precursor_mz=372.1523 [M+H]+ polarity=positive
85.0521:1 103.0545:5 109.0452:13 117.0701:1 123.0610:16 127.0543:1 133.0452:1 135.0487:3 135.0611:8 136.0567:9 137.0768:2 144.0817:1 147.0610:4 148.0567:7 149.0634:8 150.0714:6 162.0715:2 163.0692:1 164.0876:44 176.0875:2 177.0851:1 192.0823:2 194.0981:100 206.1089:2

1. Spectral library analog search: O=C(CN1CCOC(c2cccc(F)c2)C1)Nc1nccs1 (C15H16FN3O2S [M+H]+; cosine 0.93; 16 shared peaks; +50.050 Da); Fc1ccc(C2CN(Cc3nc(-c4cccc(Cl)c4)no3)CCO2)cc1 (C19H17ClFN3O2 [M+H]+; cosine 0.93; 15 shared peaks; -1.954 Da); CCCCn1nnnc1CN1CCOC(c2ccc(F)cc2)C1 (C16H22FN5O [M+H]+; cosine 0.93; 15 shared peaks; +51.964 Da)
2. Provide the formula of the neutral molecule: C20H19F2N3O2
3. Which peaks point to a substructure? 109.0452 = fluorobenzyl
4. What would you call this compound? 4-{[3-(3-fluoro-4-methylphenyl)-1,2,4-oxadiazol-5-yl]methyl}-2-(4-fluorophenyl)morpholine
5. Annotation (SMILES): Cc1ccc(-c2noc(CN3CCOC(c4ccc(F)cc4)C3)n2)cc1F
6. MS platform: Bruker timsTOF Pro 2
7. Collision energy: 40 eV
8. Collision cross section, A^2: 195.8
